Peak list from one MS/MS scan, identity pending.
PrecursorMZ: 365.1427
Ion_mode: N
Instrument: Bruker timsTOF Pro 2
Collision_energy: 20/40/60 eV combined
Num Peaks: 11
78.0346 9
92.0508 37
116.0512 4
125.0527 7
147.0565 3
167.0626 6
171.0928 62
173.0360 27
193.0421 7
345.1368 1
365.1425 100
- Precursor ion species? [M-H]-
- Neutral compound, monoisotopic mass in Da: 366.1492
- Composition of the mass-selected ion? C20H18FN4O2-
- What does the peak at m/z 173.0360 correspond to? C9H5N2O2-
- Best-fit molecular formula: C20H19FN4O2
- Top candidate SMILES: CCc1c(C(=O)Nc2ccc(F)c(NC(C)=O)c2)cnn1-c1ccccc1
